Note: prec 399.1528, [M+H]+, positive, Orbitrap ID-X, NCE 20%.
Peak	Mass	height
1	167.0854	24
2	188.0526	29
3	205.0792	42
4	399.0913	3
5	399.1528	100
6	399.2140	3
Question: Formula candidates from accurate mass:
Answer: C25H22N2OS (+0.6 ppm), C16H23ClN6O4 (-3.5 ppm), C11H27N8O2PS2 (+4.8 ppm); 75 CHNOPSFCl formulas within 5 ppm
Question: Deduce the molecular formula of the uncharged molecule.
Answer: C25H22N2OS
Question: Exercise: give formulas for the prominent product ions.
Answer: 205.0792 C11H13N2S+; 188.0526 C11H10NS+; 167.0854 C13H11+
Question: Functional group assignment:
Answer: amide; benzene ring; thiazole
Question: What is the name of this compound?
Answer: 2,2-diphenyl-N-[2-(2-phenyl-1,3-thiazol-4-yl)ethyl]acetamide
Question: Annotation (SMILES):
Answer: c1ccc(-c2nc(CCNC(=O)C(c3ccccc3)c3ccccc3)cs2)cc1
